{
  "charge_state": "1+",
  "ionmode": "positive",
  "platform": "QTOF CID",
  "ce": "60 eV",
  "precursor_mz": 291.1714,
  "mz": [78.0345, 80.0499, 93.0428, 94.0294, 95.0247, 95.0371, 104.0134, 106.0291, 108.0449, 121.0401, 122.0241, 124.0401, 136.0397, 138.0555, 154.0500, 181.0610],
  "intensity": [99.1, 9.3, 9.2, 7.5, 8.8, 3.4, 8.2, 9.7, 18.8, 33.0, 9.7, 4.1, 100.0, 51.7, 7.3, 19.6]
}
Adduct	[M+H]+
Candidate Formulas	C16H22N2O3 (+3.7 ppm), C14H24F2N2S (+4.5 ppm), C11H22F4N2O2 (+8.2 ppm); 16 CHNOPSFCl formulas within 10 ppm
Formula	C16H22N2O3
Groups	ester, amide, methoxy, pyridine
Name	methyl 5-{[(2,2,3,3-tetramethylcyclopropyl)methyl]carbamoyl}pyridine-3-carboxylate
Smiles	COC(=O)c1cncc(C(=O)NCC2C(C)(C)C2(C)C)c1
